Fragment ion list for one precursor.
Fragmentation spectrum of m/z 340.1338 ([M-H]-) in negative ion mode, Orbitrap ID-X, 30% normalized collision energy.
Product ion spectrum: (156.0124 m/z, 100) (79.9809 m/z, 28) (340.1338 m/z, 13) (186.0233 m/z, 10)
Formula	C15H23N3O4S
Name	Levosulpiride
Smiles	CCN1CCCC1CNC(=O)c1cc(S(N)(=O)=O)ccc1OC
